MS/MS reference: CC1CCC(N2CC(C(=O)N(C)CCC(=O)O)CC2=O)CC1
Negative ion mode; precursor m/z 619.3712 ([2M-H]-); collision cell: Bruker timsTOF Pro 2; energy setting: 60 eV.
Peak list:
mass/charge,abundance,ion
84.0459,21,C4H6NO-
102.0560,113,C4H8NO2-
112.0403,1000,C5H6NO2-
237.1610,687,C13H21N2O2-
309.1814,176,C16H25N2O4-
